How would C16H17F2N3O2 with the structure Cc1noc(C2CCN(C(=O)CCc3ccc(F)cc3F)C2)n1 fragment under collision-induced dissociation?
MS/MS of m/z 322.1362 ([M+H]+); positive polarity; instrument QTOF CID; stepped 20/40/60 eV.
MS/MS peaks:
major (over 30%): 127.0357 [C7H5F2+] 141.0515 [C8H7F2+] 154.0980 [C7H12N3O+] 322.1369 [C16H18F2N3O2+]. moderate (5 to 30%): 70.0654 [C4H8N+] 98.0602 [C5H8NO+] 101.0388 [C8H5+] 121.0451 [C8H6F+] 125.0713 [C6H9N2O+]. minor (up to 5%): 69.0338 [C4H5O+] 75.0233 [C6H3+] 97.0762 [C5H9N2+] 169.0463 [C9H7F2O+].
